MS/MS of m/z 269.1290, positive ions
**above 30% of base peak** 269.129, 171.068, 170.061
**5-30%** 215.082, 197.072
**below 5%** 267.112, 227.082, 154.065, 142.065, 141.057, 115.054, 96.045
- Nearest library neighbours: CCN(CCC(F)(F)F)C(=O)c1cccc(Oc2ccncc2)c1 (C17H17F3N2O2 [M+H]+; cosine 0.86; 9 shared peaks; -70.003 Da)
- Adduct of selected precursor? [M+H]+
- Exact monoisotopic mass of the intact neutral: 268.1212
- Deduce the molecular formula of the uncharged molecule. C16H16N2O2
- Which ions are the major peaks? 227.082 C13H11N2O2+, 215.082 C12H11N2O2+, 197.072 C12H9N2O+, 171.068 C11H9NO+, 170.061 C11H8NO+, 96.045 C5H6NO+
- Structure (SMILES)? O=C(NCC1CC1)c1cccc(Oc2ccncc2)c1
- Instrument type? Bruker timsTOF Pro 2
- Energy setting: 20/40/60 eV combined
- CCS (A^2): 172.7
